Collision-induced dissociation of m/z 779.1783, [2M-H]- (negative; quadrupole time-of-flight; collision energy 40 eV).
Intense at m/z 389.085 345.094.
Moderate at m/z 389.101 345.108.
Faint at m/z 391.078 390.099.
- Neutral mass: 390.0919
- Top-ranked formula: C15H22N2O6S2
- What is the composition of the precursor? C30H43N4O12S4-
- Annotated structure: c1(S(=O)(=O)N(C)C)ccc(S(=O)(=O)N2CC(C)CC(C(=O)O)C2)cc1
